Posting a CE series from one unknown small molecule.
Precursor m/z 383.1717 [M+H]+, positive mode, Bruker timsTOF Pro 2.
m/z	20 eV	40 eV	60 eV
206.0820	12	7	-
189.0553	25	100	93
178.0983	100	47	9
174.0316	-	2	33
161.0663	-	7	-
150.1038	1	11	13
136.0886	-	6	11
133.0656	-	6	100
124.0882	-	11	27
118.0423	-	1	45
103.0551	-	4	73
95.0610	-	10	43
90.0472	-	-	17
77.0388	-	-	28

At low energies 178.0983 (C9H12N3O+) dominates the spectrum; 133.0656 (C9H9O+) does so at high energies.
1. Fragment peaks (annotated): 206.0820 C11H12NO3+; 189.0553 C11H9O3+; 178.0983 C9H12N3O+; 174.0316 C8H4N3O2+; 150.1038 C8H12N3+; 136.0886 C7H10N3+; 133.0656 C9H9O+; 124.0882 C6H10N3+
2. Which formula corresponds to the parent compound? C20H22N4O4
3. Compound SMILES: c1ccc2c(C)c(C(=O)NC3CCC(=O)NC3c3cnn(C)c3)oc2c1OC
